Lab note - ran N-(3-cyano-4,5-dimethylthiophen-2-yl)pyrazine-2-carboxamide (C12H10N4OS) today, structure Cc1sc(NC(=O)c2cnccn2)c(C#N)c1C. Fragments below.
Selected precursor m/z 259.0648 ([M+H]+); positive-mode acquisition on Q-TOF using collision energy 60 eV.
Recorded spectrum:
79.0294:999[C4H3N2+] 80.0370:513[C4H4N2+] 95.0254:67 109.0110:105[C6H5S+] 137.0180:242[C6H5N2S+] 145.0408:90 151.0337:106[C7H7N2S+] 156.0558:75
Collision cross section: 156.6
